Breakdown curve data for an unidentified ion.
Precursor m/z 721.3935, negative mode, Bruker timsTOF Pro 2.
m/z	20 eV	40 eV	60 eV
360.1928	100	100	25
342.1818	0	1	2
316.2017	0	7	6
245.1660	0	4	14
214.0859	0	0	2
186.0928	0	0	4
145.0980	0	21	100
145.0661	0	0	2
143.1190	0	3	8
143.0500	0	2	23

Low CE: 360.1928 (C19H26N3O4-) most intense. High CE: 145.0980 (C6H13N2O2-) most intense.
{"adduct": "[2M-H]-", "fragments": "360.1928 C19H26N3O4-, 245.1660 C15H21N2O-, 145.0980 C6H13N2O2-, 143.0500 C10H7O-", "formula": "C19H27N3O4", "smiles": "CC(=O)N1CCc2ccccc2C1CC(=O)N(CCN(C)C)CC(=O)O"}
